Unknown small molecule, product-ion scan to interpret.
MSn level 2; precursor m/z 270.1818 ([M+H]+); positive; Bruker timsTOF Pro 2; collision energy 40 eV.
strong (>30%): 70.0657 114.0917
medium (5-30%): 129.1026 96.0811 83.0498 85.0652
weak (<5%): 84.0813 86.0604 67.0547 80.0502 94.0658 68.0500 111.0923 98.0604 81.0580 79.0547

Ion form [M+H]+; neutral M computed as 270.1818 - 1.0073 = 269.1745.
8 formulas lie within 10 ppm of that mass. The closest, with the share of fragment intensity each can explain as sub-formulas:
C13H23N3O3 +2.2 ppm, 100%
C11H25F2N3S +3.0 ppm, 50%
C7H24N7O2P +6.0 ppm, 88%
C11H20FN7 -7.1 ppm, 97%
No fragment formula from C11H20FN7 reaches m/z 83.0498, yet C13H23N3O3 explains it as C5H7O+.
The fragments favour C13H23N3O3 (+2.2 ppm; RDBE 4).
Peak-by-peak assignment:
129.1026 C6H13N2O+, loss of C7H11NO2
114.0917 C6H12NO+, loss of C7H12N2O2
96.0811 C6H10N+, loss of C7H14N2O3
83.0498 C5H7O+, loss of C8H17N3O2
70.0657 C4H8N+, loss of C9H16N2O3; pyrrolinium (proline/pyrrolidine immonium)
For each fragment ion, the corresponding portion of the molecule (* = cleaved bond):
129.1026 *N1CCCC1C(=O)NC
114.0917 *CNCC1CCCO1
83.0498 *CC1CCCO1
70.0657 *C1CCCN1*
Spectrum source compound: CNC(=O)C1CCCN1C(=O)CNCC1CCCO1, C13H23N3O3.
